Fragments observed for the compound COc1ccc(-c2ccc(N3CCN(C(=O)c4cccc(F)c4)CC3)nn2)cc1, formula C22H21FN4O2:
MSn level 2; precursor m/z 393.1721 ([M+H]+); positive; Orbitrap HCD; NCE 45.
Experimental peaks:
strong (>30%): 123.0240
medium (5-30%): 166.0664 228.1135 269.1401 393.1726
weak (<5%): 187.0868 192.0820 226.0979 375.1619
